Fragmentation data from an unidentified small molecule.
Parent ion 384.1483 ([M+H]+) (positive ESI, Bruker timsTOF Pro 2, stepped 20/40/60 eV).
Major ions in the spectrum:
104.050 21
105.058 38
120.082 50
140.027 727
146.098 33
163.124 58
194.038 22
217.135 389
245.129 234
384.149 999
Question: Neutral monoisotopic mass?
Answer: 383.1401
Question: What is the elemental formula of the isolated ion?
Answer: C21H23ClN3O2+
Question: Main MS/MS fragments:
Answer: 146.098 C10H12N+, 140.027 C7H7ClN+, 120.082 C8H10N+, 105.058 C7H7N+
Question: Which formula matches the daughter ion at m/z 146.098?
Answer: C10H12N+
Question: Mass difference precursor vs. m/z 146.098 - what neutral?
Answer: C11H11ClN2O2
Question: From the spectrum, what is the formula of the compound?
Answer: C21H22ClN3O2
Question: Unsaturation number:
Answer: 12
Question: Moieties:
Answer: amide, lactam, benzene ring, pyridine, piperidine, aryl chloride
Question: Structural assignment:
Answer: O=C(C1CC(=O)N(c2ccc(Cl)cc2)C1)N1CCC(c2ccncc2)CC1
